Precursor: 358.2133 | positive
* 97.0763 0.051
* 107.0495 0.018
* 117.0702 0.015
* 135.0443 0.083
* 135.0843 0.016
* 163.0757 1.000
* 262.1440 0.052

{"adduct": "[M+H]+", "candidate_formulas": "C20H27N3O3 (+2.2 ppm), C10H28FN9O2S (-2.9 ppm), C20H30ClF2N (+7.1 ppm); 41 CHNOPSFCl formulas within 10 ppm", "formula": "C20H27N3O3", "fragments": "262.1440 C15H20NO3+, 163.0757 C10H11O2+, 135.0443 C8H7O2+, 97.0763 C5H9N2+", "groups": "methoxy, tertiary amine, benzene ring, pyrrolidine, imidazole", "smiles": "COC1CC(c2nc(C)c(C)[nH]2)N(Cc2cccc3c2OCCCO3)C1", "instrument": "Bruker timsTOF Pro 2", "collision_energy": "40 eV", "ccs": "179.1"}
